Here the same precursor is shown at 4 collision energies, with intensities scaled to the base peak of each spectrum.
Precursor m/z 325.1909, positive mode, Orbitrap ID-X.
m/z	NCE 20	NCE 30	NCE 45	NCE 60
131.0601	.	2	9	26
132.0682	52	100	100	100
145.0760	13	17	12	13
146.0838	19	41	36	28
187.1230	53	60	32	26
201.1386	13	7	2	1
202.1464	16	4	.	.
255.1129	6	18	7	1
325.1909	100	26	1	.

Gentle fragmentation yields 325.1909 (C20H25N2O2+) as the main ion, while stronger fragmentation makes 132.0682 (C8H8N2+) the main ion.
ADDUCT: [M+H]+
FRAGMENTS: 255.1129 C15H15N2O2+, 202.1464 C13H18N2+, 201.1386 C13H17N2+, 187.1230 C12H15N2+, 146.0838 C9H10N2+, 145.0760 C9H9N2+, 132.0682 C8H8N2+, 131.0601 C8H7N2+
FORMULA: C20H24N2O2
SMILES: CCC(C)Cn1c(COc2ccc(OC)cc2)nc2ccccc21
